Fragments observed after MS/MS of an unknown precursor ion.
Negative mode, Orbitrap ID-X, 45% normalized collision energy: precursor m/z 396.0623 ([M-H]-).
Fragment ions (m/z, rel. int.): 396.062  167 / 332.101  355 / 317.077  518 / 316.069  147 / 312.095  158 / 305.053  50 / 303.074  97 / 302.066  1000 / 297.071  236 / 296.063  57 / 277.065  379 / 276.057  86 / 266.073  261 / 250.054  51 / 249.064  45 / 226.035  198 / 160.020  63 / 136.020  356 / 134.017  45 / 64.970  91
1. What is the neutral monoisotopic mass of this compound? 397.0708
2. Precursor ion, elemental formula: C17H13F3N3O3S-
3. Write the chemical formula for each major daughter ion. 303.074 C16H10F3N2O-, 64.970 HO2S-
4. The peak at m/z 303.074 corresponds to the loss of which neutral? CH3NO2S
5. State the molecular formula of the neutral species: C17H14F3N3O3S
6. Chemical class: Organoheterocyclic compounds > Azoles > Pyrazoles
7. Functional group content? methoxy; sulfonamide; benzene ring; pyrazole; aryl fluoride
8. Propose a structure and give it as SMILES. COc1ccc(-c2cc(C(F)F)nn2-c2ccc(S(N)(=O)=O)cc2)cc1F
9. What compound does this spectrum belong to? Deracoxib
